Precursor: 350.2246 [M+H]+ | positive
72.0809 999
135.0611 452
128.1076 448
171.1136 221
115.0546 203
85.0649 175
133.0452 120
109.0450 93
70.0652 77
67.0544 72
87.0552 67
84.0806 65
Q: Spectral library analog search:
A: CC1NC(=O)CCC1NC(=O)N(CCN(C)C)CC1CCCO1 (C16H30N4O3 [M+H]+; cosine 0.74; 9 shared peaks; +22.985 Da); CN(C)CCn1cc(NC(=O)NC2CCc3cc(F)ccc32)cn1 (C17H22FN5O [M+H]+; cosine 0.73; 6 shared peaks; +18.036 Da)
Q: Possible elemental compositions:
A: C19H28FN3O2 (+2.2 ppm), C9H26F3N9O2 (+3.3 ppm), C16H32FN3O2S (-7.5 ppm); 23 CHNOPSFCl formulas within 10 ppm
Q: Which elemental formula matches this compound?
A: C19H28FN3O2
Q: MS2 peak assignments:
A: 171.1136 C8H15N2O2+, 135.0611 C9H8F+, 133.0452 C9H6F+, 128.1076 C7H14NO+, 115.0546 C9H7+, 109.0450 C7H6F+, 85.0649 C5H9O+, 72.0809 C4H10N+
Q: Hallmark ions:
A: 109.0450 = fluorobenzyl
Q: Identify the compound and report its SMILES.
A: CN(C)CCN(CC1CCCO1)C(=O)NC1CCc2c(F)cccc21
Q: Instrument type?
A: Bruker timsTOF Pro 2
Q: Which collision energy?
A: 60 eV
Q: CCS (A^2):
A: 186.0
